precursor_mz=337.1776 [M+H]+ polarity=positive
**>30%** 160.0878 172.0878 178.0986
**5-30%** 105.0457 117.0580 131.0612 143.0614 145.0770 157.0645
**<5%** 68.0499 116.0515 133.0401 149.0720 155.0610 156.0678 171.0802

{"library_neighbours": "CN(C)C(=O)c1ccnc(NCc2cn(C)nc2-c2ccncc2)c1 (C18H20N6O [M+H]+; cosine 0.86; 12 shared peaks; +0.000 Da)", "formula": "C18H20N6O", "fragments": "178.0986 C9H12N3O+, 172.0878 C10H10N3+, 160.0878 C9H10N3+", "smiles": "CN(C)C(=O)c1ccnc(NCc2cn(C)nc2-c2cccnc2)c1", "instrument": "Bruker timsTOF Pro 2", "collision_energy": "40 eV", "ccs": "176.2"}
